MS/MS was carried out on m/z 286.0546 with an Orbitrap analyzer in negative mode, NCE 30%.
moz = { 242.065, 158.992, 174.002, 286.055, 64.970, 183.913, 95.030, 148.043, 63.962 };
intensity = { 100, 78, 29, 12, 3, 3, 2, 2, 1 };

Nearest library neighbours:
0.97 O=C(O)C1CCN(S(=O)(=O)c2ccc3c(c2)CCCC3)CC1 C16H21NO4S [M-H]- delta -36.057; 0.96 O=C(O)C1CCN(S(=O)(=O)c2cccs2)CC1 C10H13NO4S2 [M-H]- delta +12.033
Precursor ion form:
[M-H]-
Candidate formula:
C12H14FNO4S
Which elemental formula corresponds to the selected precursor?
C12H13FNO4S-
Which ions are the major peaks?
242.065 C11H13FNO2S-
Annotation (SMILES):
C1CN(S(=O)(=O)c2ccc(F)cc2)CCC1C(=O)O
